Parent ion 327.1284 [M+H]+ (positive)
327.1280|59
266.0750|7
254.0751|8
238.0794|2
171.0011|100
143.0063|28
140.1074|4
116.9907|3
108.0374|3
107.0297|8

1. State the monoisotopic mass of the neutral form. 326.1197
2. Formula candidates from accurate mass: C14H25ClFO3P (-0.8 ppm), C13H26O5S2 (-3.2 ppm), C13H23FO6S (+3.6 ppm), C16H20ClFN2O2 (+4.3 ppm); 54 CHNOPSFCl formulas within 10 ppm
3. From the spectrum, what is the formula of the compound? C16H20ClFN2O2
4. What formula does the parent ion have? C16H21ClFN2O2+
5. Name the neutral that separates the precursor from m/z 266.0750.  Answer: C2H7NO
6. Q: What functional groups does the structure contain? amide, secondary amine, benzene ring, piperidine, morpholine, aryl fluoride, aryl chloride
7. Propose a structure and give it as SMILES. O=C(c1ccc(C)c(Cl)c1F)N1CCC2(CC1)CNCCO2
8. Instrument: Bruker timsTOF Pro 2
9. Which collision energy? 20/40/60 eV combined
10. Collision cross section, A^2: 175.7
